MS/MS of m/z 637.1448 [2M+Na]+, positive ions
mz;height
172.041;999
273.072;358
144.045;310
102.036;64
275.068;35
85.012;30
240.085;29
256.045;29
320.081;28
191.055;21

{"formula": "C14H14FN3O2S", "name": "2-(7-fluoro-1,3-benzothiazol-2-yl)-8-hydroxy-2,6-diazaspiro[3.5]nonan-5-one", "smiles": "c12cccc(F)c1sc(N1CC3(CC(O)CNC3=O)C1)n2", "instrument": "Bruker timsTOF Pro 2", "collision_energy": "60 eV", "ccs": "249.1"}
